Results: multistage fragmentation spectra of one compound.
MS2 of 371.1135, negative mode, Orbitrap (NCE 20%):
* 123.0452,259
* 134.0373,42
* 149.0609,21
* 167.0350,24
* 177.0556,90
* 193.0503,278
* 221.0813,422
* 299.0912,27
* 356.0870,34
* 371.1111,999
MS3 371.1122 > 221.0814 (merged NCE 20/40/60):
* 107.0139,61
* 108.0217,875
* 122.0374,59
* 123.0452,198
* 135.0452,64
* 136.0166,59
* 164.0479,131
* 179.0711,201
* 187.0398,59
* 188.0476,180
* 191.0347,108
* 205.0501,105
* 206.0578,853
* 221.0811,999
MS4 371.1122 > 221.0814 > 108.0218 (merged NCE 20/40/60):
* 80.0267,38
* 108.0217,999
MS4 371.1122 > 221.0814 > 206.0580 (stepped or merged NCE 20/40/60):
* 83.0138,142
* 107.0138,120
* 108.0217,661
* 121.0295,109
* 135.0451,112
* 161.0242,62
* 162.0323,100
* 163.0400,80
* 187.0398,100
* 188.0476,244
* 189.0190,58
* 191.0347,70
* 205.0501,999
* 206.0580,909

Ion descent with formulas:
C20H19O7- -(C8H6O3)-> C12H13O4- -(C6H9O2)-> C6H4O2-
C20H19O7- -(C8H6O3)-> C12H13O4- -(CH3)-> C11H10O4-
Adduct: [M-H]-
Formula: C20H20O7
Class: Lignans, neolignans and related compounds > Dibenzylbutane lignans
Name: [3-(4-hydroxy-3-methoxybenzoyl)-2,3-dimethyloxiran-2-yl]-(4-hydroxy-3-methoxyphenyl)methanone
Smiles: COc1cc(C(=O)C2(C)OC2(C)C(=O)c2ccc(O)c(OC)c2)ccc1O
